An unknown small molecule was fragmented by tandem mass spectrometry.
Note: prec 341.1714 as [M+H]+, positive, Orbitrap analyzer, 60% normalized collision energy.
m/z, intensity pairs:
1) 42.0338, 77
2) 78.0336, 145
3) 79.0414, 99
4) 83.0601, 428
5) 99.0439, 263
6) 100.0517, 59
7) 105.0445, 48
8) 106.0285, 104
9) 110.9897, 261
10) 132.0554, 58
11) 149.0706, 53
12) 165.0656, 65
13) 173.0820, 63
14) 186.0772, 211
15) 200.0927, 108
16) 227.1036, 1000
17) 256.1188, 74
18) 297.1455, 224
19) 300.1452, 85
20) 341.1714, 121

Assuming [M+H]+, subtracting the adduct gives 341.1714 - 1.0073 = 340.1641 Da for the neutral.
Filtering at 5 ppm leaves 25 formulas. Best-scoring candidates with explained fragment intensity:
C17H28N2OS2 -0.5 ppm, 47%
C13H25FN2O7 -1.3 ppm, 74%
C17H20N6O2 -1.9 ppm, 92%
C19H23F3O2 -2.6 ppm, 45%
In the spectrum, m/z 173.0820 is attributed to C9H9N4+ from C17H20N6O2, which C13H25FN2O7 cannot reproduce.
Result: C17H20N6O2 explains the most MS/MS signal at -1.9 ppm, RDBE 11.
Proposed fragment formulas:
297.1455 C15H17N6O+, loss of C2H4O
227.1036 C11H11N6+, loss of C6H10O2
186.0772 C9H8N5+, loss of C8H13NO2
99.0439 C5H7O2+, loss of C12H14N6
83.0601 C4H7N2+, loss of C13H14N4O2
What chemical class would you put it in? Organoheterocyclic compounds / Azaspirodecane derivatives
This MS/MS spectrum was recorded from Cc1nccn1-c1cc(N2CCC3(CC2)OCCO3)nc2ccnn12, which has the formula C17H20N6O2.
